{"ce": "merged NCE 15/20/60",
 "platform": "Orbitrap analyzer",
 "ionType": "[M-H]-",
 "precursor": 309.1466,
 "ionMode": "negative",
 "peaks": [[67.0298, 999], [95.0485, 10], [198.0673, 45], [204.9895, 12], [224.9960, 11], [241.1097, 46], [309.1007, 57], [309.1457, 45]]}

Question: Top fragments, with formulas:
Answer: 241.1097 C13H13N4O-; 198.0673 C11H8N3O-; 67.0298 C3H3N2-
Question: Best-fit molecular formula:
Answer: C16H18N6O
Question: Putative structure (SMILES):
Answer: Cc1cc(NC(=O)Nc2ccc(Cn3ccnc3)cc2)nn1C
